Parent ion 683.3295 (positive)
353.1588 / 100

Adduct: [2M+Na]+. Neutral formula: C17H22N4O3. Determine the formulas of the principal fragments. 353.1588 C17H22N4NaO3+. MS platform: Bruker timsTOF Pro 2. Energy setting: 20 eV. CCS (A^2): 258.0.
